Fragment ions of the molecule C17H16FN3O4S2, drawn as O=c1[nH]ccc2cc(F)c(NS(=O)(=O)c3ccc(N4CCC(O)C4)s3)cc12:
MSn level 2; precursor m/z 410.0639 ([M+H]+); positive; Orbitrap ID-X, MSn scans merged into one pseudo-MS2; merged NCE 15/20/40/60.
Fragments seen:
+++ (over 30%) | 97.011 / 110.006 / 169.056
++ (5 to 30%) | 53.039 / 124.022 / 125.029 / 346.103
+ (up to 5%) | 44.979 / 150.037 / 151.045 / 168.048
